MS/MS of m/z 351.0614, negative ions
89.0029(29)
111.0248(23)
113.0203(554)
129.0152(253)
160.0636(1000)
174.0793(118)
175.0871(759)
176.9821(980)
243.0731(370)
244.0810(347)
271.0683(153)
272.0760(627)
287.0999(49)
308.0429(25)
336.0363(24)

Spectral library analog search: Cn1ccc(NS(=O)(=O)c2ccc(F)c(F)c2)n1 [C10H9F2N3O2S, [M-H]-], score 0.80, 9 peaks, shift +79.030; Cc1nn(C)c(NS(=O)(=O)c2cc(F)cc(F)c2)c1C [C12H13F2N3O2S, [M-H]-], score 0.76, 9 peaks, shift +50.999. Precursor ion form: [M-H]-. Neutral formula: C16H14F2N2O3S. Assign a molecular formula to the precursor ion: C16H13F2N2O3S-. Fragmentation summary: 175.0871 C10H11N2O-, 174.0793 C10H10N2O-, 160.0636 C9H8N2O-, 113.0203 C6H3F2-. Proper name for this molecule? 3,5-difluoro-N-(1-methyl-2-oxo-1,2,3,4-tetrahydroquinolin-6-yl)benzene-1-sulfonamide. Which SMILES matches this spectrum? CN1C(=O)CCc2cc(NS(=O)(=O)c3cc(F)cc(F)c3)ccc21. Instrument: Orbitrap ID-X. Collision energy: NCE 60.
